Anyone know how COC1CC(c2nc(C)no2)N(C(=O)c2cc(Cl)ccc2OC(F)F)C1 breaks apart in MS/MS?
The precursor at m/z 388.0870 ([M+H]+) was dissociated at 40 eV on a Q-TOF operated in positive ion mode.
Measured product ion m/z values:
dominant, 30-100%:
156.987, 204.987 [C8H4ClF2O2+]
intermediate, 5-30%:
128.991 [C6H3ClF+], 154.990, 214.100
minor, 0-5%:
77.040, 87.035, 104.051
